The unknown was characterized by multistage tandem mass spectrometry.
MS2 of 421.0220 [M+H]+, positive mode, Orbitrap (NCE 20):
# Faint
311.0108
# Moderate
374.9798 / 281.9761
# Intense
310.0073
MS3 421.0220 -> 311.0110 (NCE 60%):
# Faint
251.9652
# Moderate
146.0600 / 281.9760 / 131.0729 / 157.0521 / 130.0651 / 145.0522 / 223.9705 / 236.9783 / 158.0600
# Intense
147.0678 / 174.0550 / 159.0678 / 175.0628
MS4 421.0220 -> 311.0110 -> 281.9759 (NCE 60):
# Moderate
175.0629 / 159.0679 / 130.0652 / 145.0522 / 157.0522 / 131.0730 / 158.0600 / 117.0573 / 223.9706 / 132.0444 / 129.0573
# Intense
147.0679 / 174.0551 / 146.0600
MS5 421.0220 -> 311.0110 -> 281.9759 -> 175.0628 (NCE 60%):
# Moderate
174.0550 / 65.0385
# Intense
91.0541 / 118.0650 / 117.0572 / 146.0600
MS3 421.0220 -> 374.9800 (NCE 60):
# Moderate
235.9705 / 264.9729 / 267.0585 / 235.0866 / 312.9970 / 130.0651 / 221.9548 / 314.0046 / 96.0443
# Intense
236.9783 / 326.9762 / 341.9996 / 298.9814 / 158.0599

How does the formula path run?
C18H18BrN2O3S+ -(C2H6O)-> C16H12BrN2O2S+
Formula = C18H17BrN2O3S
Smiles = CCOC(=O)c1c(CSc2ccccn2)n(C)c2cc(Br)c(O)cc12
Name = ethyl 6-bromo-5-hydroxy-1-methyl-2-[(pyridin-2-ylsulfanyl)methyl]-1H-indole-3-carboxylate
